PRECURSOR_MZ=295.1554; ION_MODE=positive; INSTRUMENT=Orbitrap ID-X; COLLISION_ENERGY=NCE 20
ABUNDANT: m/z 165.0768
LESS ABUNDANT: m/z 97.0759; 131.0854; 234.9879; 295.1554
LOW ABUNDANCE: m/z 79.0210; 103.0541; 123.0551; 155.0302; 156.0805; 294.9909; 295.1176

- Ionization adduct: [M+H]+
- Formula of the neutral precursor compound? C17H18N4O
- What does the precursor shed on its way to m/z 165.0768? C10H10
- Inferred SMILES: Cc1cnn(C)c1-c1nc(C2(c3ccccc3)CCC2)no1
